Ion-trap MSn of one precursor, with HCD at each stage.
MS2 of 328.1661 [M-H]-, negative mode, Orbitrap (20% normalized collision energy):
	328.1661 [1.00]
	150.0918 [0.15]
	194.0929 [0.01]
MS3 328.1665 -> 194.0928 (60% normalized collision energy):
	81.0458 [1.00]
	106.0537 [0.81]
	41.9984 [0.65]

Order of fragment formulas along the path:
C18H22N3O3- -(C9H10O)-> C9H12N3O2-
formula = C18H23N3O3
smiles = Cn1cncc1C1CN(C(=O)C2CC3C=CC2CC3)CC1C(=O)O
